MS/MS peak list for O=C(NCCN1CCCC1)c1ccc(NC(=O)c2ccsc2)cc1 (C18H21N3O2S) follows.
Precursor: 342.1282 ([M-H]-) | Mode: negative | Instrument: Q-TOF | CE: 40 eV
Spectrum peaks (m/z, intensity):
strong (>30%): 258.1245 [C14H16N3O2-] 118.0298 [C7H4NO-] 82.9963 [C4H3S-]
medium (5-30%): 342.1281 [C18H20N3O2S-] 299.1219 257.0366 201.0248 [C11H7NOS-]
weak (<5%): 257.0434 202.0322 [C11H8NOS-] 201.0303
CCS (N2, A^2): 197.1
